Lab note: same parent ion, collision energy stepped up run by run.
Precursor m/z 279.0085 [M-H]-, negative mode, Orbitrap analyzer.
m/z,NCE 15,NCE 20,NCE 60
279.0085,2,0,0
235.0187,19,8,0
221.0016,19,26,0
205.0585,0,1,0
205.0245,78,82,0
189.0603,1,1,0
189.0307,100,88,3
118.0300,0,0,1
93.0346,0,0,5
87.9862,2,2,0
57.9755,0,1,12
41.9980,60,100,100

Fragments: 235.0187 C10H7N2O3S-, 221.0016 C9H5N2O3S-, 189.0307 C9H5N2O3-
Formula: C11H8N2O5S
Smiles: O=C(O)CSc1nnc(-c2ccc3c(c2)OCO3)o1
